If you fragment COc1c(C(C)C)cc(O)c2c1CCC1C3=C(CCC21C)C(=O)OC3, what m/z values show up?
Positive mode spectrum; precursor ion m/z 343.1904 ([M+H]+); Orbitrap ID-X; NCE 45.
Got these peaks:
strong (>30%): 255.138 [C17H19O2+] 205.122 [C13H17O2+] 163.075 [C10H11O2+] 282.089 297.185 [C20H25O2+] 240.114 [C16H16O2+]
medium (5-30%): 243.138 [C16H19O2+] 257.153 [C17H21O2+] 177.091 [C11H13O2+] 213.091 137.059 [C8H9O2+] 239.106 [C16H15O2+]
